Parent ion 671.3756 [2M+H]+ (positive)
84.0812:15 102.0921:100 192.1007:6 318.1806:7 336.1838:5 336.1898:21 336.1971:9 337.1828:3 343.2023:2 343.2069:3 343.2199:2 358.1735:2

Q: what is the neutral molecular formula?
C17H25N3O4
Write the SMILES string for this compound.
CN(C)C(=O)COc1cccc(CNC(=O)N2CCC(C)(O)C2)c1
Instrument:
Bruker timsTOF Pro 2
Collision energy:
40 eV
Collision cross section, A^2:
248.8
